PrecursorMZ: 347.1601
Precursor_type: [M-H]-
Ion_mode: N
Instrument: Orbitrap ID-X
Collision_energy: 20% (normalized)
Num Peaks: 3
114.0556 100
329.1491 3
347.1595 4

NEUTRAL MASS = 348.1685
CANDIDATE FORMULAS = C13H24F4N2O4 (+0.4 ppm), C18H27ClF2O2 (+1.8 ppm), C18H24N2O5 (-3.3 ppm), C9H26FN6O5P (-3.6 ppm), C9H26F2N8S2 (-4.6 ppm); 28 CHNOPSFCl formulas within 5 ppm
FORMULA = C18H24N2O5
SMILES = c1cccc(CCC(NC(C)C(=O)N2CCCC2C(=O)O)C(=O)O)c1
NAME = Enalaprilat
